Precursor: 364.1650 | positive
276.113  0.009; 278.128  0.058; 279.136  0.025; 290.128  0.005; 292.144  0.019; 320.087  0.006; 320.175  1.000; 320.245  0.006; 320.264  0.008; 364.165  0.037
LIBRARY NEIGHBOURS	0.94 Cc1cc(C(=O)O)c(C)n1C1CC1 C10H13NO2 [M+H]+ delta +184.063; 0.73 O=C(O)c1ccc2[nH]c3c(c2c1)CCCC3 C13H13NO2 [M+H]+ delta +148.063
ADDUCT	[M+H]+
FORMULA	C21H21N3O3
FRAGMENTS	320.175 C20H22N3O+; 278.128 C17H16N3O+
CLASS	Quinolines and derivatives / Quinoline carboxylic acids
SMILES	CNc1ncc(-c2ccc3c(=O)c(C(=O)O)cn(C4CC4)c3c2C)cc1C
NAME	Ozenoxacin
INSTRUMENT	Orbitrap ID-X
COLLISION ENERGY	NCE 30%
